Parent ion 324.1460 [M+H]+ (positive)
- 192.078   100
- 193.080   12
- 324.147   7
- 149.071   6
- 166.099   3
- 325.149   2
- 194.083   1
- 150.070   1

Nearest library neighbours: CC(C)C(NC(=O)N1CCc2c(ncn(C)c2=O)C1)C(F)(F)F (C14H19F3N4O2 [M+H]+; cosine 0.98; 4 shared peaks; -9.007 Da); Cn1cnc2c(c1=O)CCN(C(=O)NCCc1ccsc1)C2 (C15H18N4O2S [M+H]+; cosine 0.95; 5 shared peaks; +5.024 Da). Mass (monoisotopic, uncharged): 323.1382. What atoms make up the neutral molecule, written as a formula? C17H17N5O2. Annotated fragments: 192.078 C9H10N3O2+; 149.071 C8H9N2O+. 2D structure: Cn1cnc2c(c1=O)CCN(C(=O)NCc1ccc(C#N)cc1)C2. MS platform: Bruker timsTOF Pro 2. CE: 20 eV. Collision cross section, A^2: 171.7.
